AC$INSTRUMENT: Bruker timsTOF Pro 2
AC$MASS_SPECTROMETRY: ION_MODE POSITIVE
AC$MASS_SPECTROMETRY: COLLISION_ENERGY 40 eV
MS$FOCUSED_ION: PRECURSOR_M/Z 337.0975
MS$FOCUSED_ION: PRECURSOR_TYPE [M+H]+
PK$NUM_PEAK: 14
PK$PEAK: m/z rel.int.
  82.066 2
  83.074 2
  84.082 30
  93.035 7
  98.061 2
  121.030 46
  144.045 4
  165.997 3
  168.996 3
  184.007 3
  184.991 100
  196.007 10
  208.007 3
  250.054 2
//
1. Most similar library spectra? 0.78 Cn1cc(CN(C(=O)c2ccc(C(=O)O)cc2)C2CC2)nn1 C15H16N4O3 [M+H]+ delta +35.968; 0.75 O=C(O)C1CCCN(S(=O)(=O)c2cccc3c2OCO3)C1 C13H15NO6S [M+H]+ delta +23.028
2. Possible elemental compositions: C13H24Cl2F2OS (+2.8 ppm), C14H16N4O4S (+3.0 ppm), C14H17ClN6S (-6.5 ppm); 95 CHNOPSFCl formulas within 10 ppm
3. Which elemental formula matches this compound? C14H16N4O4S
4. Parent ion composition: C14H17N4O4S+
5. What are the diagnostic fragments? 84.082 = tetrahydropyridinium (piperidine type)
6. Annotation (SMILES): O=C(O)c1ccccc1S(=O)(=O)N1CCCC(n2ccnn2)C1
7. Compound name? 2-{[3-(1H-1,2,3-triazol-1-yl)piperidin-1-yl]sulfonyl}benzoic acid
